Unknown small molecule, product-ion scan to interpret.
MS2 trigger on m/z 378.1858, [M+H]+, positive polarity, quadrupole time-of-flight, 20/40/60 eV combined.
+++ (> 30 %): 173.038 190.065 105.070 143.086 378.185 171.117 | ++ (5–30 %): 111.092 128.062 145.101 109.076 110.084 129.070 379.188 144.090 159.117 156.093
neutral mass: 377.1773
formula: C19H27N3O3S
groups: sulfonamide; benzene ring; pyrazole
smiles: Cc1ccccc1C1(CNS(=O)(=O)c2c(C)nn(C)c2C)CCOCC1
